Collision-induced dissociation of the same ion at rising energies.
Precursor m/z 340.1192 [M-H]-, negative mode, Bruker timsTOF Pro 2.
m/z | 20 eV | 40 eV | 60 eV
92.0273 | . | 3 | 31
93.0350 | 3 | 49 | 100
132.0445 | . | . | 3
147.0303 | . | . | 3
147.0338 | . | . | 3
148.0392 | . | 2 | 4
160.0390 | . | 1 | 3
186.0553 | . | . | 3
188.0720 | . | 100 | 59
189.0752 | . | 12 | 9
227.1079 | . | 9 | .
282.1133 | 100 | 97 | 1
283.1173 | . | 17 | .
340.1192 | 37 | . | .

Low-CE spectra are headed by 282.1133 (C17H16NO3-); high-CE spectra are headed by 93.0350 (C6H5O-).
Question: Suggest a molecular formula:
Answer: C19H19NO5
Question: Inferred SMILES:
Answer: c1ccc(OCC(=O)O)cc1C(=O)N1CCC(Oc2ccccc2)C1
